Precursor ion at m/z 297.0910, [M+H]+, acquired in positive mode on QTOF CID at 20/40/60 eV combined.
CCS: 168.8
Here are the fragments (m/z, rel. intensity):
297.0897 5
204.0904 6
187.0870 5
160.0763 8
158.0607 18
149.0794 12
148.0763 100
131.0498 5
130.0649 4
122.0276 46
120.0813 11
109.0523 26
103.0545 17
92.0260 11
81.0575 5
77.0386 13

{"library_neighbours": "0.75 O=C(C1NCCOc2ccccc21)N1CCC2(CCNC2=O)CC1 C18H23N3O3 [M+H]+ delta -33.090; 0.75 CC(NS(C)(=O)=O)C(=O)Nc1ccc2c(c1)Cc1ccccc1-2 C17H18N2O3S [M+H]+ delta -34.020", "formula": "C13H16N2O4S", "diagnostic_ions": "77.0386 = phenyl", "rdbe": "7", "smiles": "C#CCOc1cccc(NC(=O)CNS(=O)(=O)CC)c1"}
